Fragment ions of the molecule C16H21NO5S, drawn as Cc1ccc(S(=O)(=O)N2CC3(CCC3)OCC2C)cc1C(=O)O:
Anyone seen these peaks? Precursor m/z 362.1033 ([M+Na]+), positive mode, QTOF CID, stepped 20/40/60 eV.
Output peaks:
92.050:596 93.059:43 94.064:158 122.060:566 145.075:90 362.105:999
